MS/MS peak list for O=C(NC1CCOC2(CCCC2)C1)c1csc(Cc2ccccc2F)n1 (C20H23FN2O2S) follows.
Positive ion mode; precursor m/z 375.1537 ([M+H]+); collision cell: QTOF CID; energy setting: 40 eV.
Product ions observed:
67.055 3 C5H7+
77.039 3 C6H5+
79.054 9 C6H7+
93.070 15 C7H9+
95.086 12 C7H11+
121.101 10 C9H13+
139.112 2 C9H15O+
220.023 100 C11H7FNOS+
222.020 6
237.050 5 C11H10FN2OS+
238.038 3
CCS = 192.6
